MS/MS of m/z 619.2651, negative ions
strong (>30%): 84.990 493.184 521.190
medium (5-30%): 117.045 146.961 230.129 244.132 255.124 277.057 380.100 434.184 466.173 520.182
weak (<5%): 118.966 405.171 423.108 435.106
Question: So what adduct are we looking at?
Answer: [M-H]-
Question: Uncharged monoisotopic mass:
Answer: 620.2723
Question: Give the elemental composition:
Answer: C33H35F3N6O3
Question: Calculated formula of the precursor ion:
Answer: C33H34F3N6O3-
Question: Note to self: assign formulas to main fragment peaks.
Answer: 405.171 C26H21N4O-, 117.045 C7H5N2-, 84.990 CF3O-
Question: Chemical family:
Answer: Benzimidazoles
Question: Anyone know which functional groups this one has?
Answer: amide, alcohol, benzene ring, imidazole, pyrazole, trifluoromethyl
Question: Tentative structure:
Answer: CC(C)CCNC(=O)c1ccc2c(c1)nc(Nc1n[nH]c3ccc(-c4ccccc4OC(F)(F)F)cc13)n2C1CCC(O)CC1
Question: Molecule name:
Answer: IRAK inhibitor 4
Question: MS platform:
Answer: Orbitrap ID-X
Question: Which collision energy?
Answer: 60% (normalized)
